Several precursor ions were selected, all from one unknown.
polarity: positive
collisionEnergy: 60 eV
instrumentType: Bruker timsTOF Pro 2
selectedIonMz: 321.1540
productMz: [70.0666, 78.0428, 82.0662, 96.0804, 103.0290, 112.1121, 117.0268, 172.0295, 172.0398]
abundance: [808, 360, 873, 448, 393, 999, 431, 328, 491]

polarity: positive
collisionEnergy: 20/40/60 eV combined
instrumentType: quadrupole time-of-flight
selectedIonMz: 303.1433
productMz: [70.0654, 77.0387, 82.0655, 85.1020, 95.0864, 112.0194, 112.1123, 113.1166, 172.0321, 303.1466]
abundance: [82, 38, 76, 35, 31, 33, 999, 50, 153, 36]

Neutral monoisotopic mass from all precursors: 320.1467 from 321.1540 as [M+H]+; 320.1466 from 303.1433 as [M+H-H2O]+.
formula: C13H19F3N4O2
fragments: from the [M+H-H2O]+ precursor, 172.0321 C6H4F2N3O+, 112.1123 C7H14N+, 95.0864 C7H11+, 82.0655 C5H8N+, 70.0654 C4H8N+
smiles: Cn1cc(NC(=O)N(CC(C)(C)O)C2CC2)c(C(F)(F)F)n1
